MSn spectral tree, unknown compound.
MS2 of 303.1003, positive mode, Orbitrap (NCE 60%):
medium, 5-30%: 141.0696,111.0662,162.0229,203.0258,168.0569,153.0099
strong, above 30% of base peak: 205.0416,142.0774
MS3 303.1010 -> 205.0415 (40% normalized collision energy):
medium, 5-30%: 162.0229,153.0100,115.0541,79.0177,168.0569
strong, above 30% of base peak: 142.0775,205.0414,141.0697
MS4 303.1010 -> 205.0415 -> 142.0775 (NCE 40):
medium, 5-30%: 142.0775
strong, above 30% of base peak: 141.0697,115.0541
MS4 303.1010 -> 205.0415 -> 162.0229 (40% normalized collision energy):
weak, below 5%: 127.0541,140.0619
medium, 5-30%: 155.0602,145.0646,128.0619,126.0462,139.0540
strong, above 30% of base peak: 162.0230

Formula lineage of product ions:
C15H16ClN4O+ -(C3H6N4)-> C12H10ClO+ -(CClO)-> C11H10+
C15H16ClN4O+ -(C3H6N4)-> C12H10ClO+ -(C2H3O)-> C10H7Cl+
1. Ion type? [M+H]+
2. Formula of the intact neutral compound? C15H15ClN4O
3. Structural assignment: Cc1nc(NCc2ccc(-c3cccc(Cl)c3C)o2)n[nH]1
